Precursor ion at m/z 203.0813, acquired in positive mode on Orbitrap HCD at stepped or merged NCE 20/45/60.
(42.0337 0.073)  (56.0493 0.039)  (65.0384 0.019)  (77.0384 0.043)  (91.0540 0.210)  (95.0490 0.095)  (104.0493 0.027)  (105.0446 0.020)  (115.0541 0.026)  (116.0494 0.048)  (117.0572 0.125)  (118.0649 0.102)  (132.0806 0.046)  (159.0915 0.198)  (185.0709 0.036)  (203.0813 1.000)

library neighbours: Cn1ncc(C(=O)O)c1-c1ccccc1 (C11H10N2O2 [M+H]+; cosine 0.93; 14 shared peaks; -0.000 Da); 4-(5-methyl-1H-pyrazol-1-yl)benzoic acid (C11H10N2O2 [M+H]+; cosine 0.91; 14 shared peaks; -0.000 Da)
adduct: [M+H]+
candidate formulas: C11H10N2O2 (-1.0 ppm), C8H14ClF3 (+2.0 ppm), C6H11ClN6 (+3.2 ppm)
formula: C11H10N2O2
fragments: 185.0709 C11H9N2O+, 159.0915 C10H11N2+, 77.0384 C6H5+
diagnostic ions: 77.0384 = phenyl
smiles: c1ccccc1-c1cc(C(=O)O)n(C)n1
